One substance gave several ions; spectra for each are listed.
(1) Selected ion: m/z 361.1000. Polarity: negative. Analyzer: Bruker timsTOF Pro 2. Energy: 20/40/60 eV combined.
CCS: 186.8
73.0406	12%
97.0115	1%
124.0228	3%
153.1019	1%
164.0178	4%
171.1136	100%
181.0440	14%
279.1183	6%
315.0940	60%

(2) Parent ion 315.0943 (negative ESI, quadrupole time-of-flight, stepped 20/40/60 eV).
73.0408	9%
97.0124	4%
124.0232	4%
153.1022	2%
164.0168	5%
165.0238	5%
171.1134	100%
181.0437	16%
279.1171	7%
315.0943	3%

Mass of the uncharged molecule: 316.1018 from 361.1000 as [M+HCOO]-, 316.1016 from 315.0943 as [M-H]-.
1. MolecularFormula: C14H21ClN2O2S
2. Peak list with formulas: from the [M+HCOO]- precursor, 315.0940 C14H20ClN2O2S-, 279.1183 C14H19N2O2S-, 181.0440 C8H9N2OS-, 171.1136 C8H15N2O2-, 73.0406 C2H5N2O-
3. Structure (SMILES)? CC(C)(C)CC(=O)NCC(=O)NCCc1ccc(Cl)s1
4. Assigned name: N-({[2-(5-chlorothiophen-2-yl)ethyl]carbamoyl}methyl)-3,3-dimethylbutanamide
